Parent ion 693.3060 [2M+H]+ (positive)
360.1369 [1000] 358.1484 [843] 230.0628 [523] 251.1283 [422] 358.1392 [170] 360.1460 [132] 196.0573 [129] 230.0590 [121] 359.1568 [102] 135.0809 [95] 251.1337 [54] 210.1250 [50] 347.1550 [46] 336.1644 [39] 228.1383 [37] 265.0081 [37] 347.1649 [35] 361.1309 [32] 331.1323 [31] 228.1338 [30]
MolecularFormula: C16H21F3N2O3. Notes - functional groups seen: alcohol, methoxy, urea, benzene ring, piperidine, trifluoromethyl. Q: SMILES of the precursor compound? C(=O)(NCc1ccc(OC)c(C)c1)N1CCC(O)(C(F)(F)F)CC1. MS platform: Bruker timsTOF Pro 2. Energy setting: stepped 20/40/60 eV. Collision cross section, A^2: 255.3.
